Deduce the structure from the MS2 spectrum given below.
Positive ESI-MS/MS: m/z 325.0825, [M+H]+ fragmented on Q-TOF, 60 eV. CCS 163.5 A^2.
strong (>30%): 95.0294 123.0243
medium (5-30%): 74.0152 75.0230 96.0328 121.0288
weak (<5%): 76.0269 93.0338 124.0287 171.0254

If [M+H]+ is correct, the neutral compound is 325.0825 - 1.0073 = 324.0752 Da.
formula_candidates=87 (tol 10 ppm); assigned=C15H14F2N2O2S; error=+2.5 ppm; rdbe=9
Main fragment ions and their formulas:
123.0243 C7H4FO+, loss of C8H11FN2OS
121.0288 C7H5O2+, loss of C8H10F2N2S
95.0294 C6H4F+, loss of C9H11FN2O2S
75.0230 C6H3+, loss of C9H12F2N2O2S
74.0152 C6H2+, loss of C9H13F2N2O2S
Suggested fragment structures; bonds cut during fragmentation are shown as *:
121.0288 *Oc1ccccc1C(*)=O
75.0230 *c1ccccc1*
74.0152 *c1ccccc1*
Best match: Cc1csc(N(C(=O)c2ccccc2OC(F)F)C2CC2)n1 [C15H14F2N2O2S]
